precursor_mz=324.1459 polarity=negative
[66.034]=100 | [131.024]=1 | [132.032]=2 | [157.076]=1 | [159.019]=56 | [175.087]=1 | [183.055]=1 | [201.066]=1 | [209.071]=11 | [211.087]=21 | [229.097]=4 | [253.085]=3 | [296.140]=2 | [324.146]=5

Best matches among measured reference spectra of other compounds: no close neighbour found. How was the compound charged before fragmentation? [M-H]-. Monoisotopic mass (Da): 325.1539. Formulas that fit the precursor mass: C9H20F5N5O2 (-1.7 ppm), C17H19N5O2 (-2.1 ppm), C9H21ClFN9O (-3.0 ppm), C12H22F3N5S (-5.0 ppm); 15 CHNOPSFCl formulas within 5 ppm. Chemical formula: C17H19N5O2. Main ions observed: 66.034 C4H4N-. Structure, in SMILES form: CC(C)n1nnc2ccc(NC(=O)CCn3cccc3)cc2c1=O. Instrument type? Orbitrap ID-X. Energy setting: NCE 45.
